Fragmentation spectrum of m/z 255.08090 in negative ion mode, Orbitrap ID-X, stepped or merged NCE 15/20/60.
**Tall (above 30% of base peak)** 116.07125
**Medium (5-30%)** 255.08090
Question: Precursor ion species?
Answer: [M-H]-
Question: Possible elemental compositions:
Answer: C11H16N2O3S (+0.1 ppm), C11H13F5O (-1.9 ppm), C9H18FO5P (+2.3 ppm); 13 CHNOPSFCl formulas within 5 ppm
Question: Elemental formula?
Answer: C11H16N2O3S
Question: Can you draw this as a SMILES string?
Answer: CCC(C(=O)O)N(C)C(=O)Cc1csc(C)n1
